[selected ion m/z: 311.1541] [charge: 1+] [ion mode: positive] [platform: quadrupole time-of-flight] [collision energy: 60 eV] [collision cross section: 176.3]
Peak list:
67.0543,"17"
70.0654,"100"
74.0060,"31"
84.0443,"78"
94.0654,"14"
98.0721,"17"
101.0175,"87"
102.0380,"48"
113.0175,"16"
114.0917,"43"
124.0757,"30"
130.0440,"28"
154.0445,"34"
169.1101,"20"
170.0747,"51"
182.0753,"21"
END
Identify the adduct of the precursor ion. [M+H]+. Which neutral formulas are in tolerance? C14H22N4O2S (+1.5 ppm), C13H24ClFN2O3 (+2.8 ppm), C13H27ClN2O2S (-4.4 ppm); 28 CHNOPSFCl formulas within 10 ppm. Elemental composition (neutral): C14H22N4O2S. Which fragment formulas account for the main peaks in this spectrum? 170.0747 C7H12N3S+; 154.0445 C6H8N3S+; 114.0917 C6H12NO+; 84.0443 C4H6NO+; 70.0654 C4H8N+. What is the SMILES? CC(C)c1nsc(NC2CCN(C3CCOCC3)C2=O)n1.
